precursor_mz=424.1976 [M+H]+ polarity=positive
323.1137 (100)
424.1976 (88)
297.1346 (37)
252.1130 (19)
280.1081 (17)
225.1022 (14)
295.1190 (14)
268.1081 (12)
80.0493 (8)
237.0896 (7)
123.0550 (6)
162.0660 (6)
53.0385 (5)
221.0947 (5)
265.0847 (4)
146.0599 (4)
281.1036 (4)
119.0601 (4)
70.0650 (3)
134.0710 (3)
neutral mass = 423.1907
formula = C22H25N5O4
fragments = 323.1137 C17H15N4O3+; 297.1346 C16H17N4O2+; 295.1190 C16H15N4O2+; 280.1081 C16H14N3O2+; 252.1130 C15H14N3O+
rdbe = 13
smiles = COc1ccc(-c2cc3nc4c(c(=O)n3[nH]2)CCN(C(=O)NCC2CCCO2)C4)cc1
instrument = Orbitrap ID-X, MSn scans merged into one pseudo-MS2
collision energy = stepped or merged NCE 20/30/40/60
